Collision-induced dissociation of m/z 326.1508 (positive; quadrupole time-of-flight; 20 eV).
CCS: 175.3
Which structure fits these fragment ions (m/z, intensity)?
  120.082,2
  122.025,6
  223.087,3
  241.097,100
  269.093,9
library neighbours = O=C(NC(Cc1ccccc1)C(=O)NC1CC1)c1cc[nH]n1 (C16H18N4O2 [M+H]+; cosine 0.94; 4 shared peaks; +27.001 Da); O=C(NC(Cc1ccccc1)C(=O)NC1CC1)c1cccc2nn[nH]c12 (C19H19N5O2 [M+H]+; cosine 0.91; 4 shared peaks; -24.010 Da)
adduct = [M+H]+
neutral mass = 325.1426
candidate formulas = C13H22F3N3OS (-0.1 ppm), C18H19N3O3 (+2.7 ppm), C10H20F5N3O3 (+3.2 ppm), C16H16FN7 (-4.9 ppm), C13H19F4N3O2 (+6.7 ppm); 38 CHNOPSFCl formulas within 10 ppm
formula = C18H19N3O3
smiles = O=C(NC(Cc1ccccc1)C(=O)NC1CC1)c1cccnc1O
name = N-cyclopropyl-2-[(2-hydroxypyridin-3-yl)formamido]-3-phenylpropanamide
